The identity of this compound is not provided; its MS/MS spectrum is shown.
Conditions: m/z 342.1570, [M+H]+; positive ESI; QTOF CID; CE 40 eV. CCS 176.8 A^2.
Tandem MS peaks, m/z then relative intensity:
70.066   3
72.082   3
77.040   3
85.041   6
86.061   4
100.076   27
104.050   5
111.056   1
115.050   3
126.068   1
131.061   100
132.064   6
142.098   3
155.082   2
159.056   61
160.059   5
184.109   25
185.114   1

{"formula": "C17H19N5O3", "smiles": "Cc1nnc(C2CN(C(=O)Cc3n[nH]c4ccccc34)CC(C)O2)o1"}
